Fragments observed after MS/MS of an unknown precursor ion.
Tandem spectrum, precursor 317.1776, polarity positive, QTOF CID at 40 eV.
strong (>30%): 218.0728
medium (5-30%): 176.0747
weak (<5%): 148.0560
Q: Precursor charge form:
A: [M+H]+
Q: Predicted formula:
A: C17H21FN4O
Q: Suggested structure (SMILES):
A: CC1(C)CCCN1C(=O)NCc1ccc(-n2ccnc2)c(F)c1
Q: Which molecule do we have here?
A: N-{[3-fluoro-4-(1H-imidazol-1-yl)phenyl]methyl}-2,2-dimethylpyrrolidine-1-carboxamide
